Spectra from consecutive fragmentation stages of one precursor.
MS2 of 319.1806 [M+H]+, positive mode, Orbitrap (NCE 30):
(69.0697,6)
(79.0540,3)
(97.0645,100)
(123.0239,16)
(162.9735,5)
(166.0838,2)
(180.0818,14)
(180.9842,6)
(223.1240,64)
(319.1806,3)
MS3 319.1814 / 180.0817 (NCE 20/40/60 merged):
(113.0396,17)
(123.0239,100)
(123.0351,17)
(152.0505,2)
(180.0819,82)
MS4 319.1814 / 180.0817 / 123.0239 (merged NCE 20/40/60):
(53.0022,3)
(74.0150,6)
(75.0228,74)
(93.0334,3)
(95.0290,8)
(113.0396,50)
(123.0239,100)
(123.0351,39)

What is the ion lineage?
C18H24FN2O2+, minus C8H13NO gives C10H11FNO+, minus C3H7N gives C7H4FO+
{"formula": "C18H23FN2O2", "smiles": "CC1(C)CC1C(=O)N1CCCN(C(=O)c2ccc(F)cc2)CC1"}
